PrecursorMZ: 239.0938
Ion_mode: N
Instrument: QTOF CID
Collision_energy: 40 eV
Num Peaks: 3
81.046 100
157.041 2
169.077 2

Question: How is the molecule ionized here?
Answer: [M-H]-
Question: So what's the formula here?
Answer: C13H12N4O
Question: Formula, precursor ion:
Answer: C13H11N4O-
Question: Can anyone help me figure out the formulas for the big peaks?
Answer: 81.046 C4H5N2-
Question: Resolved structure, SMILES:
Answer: Cc1[nH]ncc1C(=O)Nc1ccc(CC#N)cc1
Question: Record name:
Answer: N-[4-(cyanomethyl)phenyl]-5-methyl-1H-pyrazole-4-carboxamide
